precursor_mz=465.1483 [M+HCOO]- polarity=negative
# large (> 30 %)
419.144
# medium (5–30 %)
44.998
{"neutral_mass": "420.1508", "formula": "C24H24N2O3S", "rdbe": "14", "smiles": "COc1ccc(CCC(=O)Nc2ccc3c(c2)CN(C(=O)c2cccs2)CC3)cc1", "instrument": "Orbitrap ID-X", "collision_energy": "15% (normalized)"}
